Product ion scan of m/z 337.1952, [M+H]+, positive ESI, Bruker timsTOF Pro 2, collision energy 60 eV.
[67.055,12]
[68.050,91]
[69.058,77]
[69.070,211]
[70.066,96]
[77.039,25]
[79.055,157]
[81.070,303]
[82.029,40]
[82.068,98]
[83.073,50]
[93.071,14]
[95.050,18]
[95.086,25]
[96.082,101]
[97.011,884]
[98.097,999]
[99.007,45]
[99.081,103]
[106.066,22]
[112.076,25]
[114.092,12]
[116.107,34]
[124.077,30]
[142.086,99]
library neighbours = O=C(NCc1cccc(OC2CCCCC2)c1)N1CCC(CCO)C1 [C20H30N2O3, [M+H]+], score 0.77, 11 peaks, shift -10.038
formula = C18H28N2O2S
fragments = 98.097 C6H12N+, 97.011 C5H5S+, 81.070 C6H9+, 79.055 C6H7+, 69.070 C5H9+
smiles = CC(O)C1CCN(C(=O)NCC2(c3cccs3)CCCCC2)C1
